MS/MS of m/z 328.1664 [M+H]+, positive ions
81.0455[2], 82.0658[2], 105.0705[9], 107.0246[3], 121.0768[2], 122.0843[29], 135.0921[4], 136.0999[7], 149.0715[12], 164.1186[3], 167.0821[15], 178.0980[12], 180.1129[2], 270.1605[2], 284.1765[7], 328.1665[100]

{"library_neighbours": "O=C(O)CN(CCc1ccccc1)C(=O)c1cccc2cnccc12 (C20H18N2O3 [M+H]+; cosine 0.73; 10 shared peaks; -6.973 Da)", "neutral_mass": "327.1583", "formula": "C18H21N3O3", "smiles": "c12ncc(C(=O)N(CCc3ccccc3)CC(=O)O)n1CCCC2", "instrument": "Bruker timsTOF Pro 2", "collision_energy": "stepped 20/40/60 eV", "ccs": "176.1"}
